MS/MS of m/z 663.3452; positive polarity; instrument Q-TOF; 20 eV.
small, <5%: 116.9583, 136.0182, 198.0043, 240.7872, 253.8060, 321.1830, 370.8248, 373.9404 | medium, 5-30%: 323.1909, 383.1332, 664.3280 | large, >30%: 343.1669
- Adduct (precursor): [2M+Na]+
- Chemical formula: C14H28N2O4S
- Structure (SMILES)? O=S(=O)(CC(C(C)C)C(C)C)N1CCOC(C(=O)NC)C1
